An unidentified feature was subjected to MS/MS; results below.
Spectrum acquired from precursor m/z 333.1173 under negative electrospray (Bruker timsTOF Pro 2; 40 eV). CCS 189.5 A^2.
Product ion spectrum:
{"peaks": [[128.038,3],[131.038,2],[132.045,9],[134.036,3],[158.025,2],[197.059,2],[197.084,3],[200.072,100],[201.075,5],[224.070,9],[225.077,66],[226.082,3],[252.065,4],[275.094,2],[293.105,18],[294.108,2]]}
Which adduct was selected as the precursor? [M-H]-. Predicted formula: C16H16F2N4O2. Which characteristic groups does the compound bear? amide, benzene ring, pyrazole. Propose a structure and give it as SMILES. Cc1[nH]nc(C(F)F)c1NC(=O)c1cccc(NC(=O)C2CC2)c1.
